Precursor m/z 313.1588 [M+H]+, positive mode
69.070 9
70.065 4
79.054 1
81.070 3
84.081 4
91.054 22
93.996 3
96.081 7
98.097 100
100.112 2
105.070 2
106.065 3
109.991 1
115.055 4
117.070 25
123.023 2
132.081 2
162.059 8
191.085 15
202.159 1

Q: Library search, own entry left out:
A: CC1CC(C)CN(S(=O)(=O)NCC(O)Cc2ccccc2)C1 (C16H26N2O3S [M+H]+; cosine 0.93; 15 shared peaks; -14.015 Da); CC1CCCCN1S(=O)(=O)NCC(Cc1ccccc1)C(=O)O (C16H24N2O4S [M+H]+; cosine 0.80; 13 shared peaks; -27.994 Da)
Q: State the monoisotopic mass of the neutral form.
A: 312.1508
Q: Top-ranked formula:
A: C15H24N2O3S
Q: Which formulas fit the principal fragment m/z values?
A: 117.070 C9H9+; 98.097 C6H12N+; 91.054 C7H7+
Q: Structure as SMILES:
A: CC1CCCN(S(=O)(=O)NCC(O)Cc2ccccc2)C1
Q: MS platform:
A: Bruker timsTOF Pro 2
Q: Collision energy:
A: 40 eV
Q: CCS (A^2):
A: 169.3
